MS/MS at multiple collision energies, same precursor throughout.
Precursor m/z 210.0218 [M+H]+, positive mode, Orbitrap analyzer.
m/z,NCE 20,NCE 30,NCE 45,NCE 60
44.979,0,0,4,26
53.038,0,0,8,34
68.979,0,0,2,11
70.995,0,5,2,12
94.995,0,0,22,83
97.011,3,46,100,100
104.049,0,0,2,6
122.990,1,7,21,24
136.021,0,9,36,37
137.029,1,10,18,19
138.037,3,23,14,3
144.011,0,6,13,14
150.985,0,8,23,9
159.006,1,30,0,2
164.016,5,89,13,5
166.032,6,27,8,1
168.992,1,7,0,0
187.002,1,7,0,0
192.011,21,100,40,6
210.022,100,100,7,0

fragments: 192.011 C9H6NO2S+; 166.032 C8H8NOS+; 164.016 C8H6NOS+; 138.037 C7H8NS+; 137.029 C7H7NS+; 136.021 C7H6NS+; 68.979 C3HS+; 53.038 C4H5+
formula: C9H7NO3S
smiles: Cc1nc(-c2cc(C(=O)O)co2)cs1
name: 5-(2-methyl-1,3-thiazol-4-yl)furan-3-carboxylic acid
